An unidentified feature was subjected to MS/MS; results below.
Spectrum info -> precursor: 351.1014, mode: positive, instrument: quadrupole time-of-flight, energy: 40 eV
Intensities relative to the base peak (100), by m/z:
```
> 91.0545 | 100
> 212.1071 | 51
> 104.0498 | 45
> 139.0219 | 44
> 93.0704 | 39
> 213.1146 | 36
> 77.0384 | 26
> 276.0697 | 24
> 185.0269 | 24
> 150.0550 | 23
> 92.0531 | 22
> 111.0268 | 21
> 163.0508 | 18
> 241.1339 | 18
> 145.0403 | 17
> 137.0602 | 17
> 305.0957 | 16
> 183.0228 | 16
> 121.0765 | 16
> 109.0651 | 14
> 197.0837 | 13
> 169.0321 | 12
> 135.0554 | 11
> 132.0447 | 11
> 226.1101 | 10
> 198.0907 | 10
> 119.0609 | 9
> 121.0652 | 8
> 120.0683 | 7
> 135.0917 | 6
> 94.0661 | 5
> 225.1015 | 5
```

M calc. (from [M+H]+): 351.1014 - 1.0073 = 350.0941 Da
10 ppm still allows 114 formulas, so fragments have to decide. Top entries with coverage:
C14H12F2N6O3 +0.7 ppm, 85%
C16H18N2O5S +1.4 ppm, 97%
C13H19FN2O6S -1.9 ppm, 83%
C17H14N6OS -2.4 ppm, 86%
C18H15N4O2P +2.5 ppm, 82%
Annotation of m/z 305.0957 as C15H17N2O3S+ requires C16H18N2O5S; C17H14N6OS cannot supply it.
The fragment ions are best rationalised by C16H18N2O5S (delta +1.4 ppm, RDBE 9).
Fragment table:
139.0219 C7H7OS+, loss of C9H12N2O4
104.0498 C7H6N+, loss of C9H13NO5S
93.0704 C7H9+, loss of C9H10N2O5S
91.0545 C7H7+, loss of C9H12N2O5S
77.0384 C6H5+, loss of C10H14N2O5S; phenyl
Portions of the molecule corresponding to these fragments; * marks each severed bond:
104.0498 *CCc1cccc(*)n1
93.0704 *c1ccc(C)cc1*
91.0545 *c1ccc(C)cc1*
Name: 6-[2-(2-methoxy-5-methylbenzenesulfonamido)ethyl]pyridine-2-carboxylic acid; Formula: C16H18N2O5S; SMILES: COc1ccc(C)cc1S(=O)(=O)NCCc1cccc(C(=O)O)n1
